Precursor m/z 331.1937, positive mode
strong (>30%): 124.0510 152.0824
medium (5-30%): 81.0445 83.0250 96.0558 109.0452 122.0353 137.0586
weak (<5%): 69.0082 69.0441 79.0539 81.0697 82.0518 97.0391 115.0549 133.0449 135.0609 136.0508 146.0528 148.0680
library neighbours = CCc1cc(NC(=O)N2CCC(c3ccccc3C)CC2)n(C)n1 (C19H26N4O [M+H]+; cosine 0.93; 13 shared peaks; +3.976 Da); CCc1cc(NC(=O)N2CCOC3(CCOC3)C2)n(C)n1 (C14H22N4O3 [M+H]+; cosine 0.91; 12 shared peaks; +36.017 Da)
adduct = [M+H]+
formula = C18H23FN4O
precursor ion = C18H24FN4O+
fragments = 152.0824 C7H10N3O+; 124.0510 C5H6N3O+; 109.0452 C7H6F+
diagnostic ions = 109.0452 = fluorobenzyl
smiles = C1(Cc2ccc(F)cc2)CCN(C(=O)Nc2cc(CC)nn2C)C1
instrument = Bruker timsTOF Pro 2
collision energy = 60 eV
ccs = 181.5
